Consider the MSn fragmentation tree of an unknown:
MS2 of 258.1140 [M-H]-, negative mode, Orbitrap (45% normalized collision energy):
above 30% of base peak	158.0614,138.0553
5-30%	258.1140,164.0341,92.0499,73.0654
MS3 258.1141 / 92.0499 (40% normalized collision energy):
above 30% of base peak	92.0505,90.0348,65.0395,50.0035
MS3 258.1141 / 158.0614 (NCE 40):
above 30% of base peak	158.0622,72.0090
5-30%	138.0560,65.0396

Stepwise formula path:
C12H17FNO4-, minus C6H11FO4 gives C6H6N-
C12H17FNO4-, minus C2H9FO3 gives C10H8NO-
1. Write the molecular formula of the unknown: C12H18FNO4
2. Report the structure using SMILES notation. N1(C(=O)OC(C)(C)C)C2CC(F)C(C2)C1C(=O)O
